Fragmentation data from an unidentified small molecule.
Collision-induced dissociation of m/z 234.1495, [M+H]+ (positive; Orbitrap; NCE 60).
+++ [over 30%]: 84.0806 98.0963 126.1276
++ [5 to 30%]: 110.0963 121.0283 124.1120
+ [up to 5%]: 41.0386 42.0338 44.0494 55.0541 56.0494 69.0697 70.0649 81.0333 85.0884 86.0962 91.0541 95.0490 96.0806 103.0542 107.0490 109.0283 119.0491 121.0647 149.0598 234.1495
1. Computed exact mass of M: 233.1416
2. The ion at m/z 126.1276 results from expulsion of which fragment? C6H4O2
3. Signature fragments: 84.0806 = tetrahydropyridinium (piperidine type)
4. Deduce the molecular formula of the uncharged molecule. C14H19NO2
5. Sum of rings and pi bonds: 6
6. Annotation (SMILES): c1ccc2c(c1)OCC(CN1CCCCC1)O2
7. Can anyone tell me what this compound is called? Piperoxan
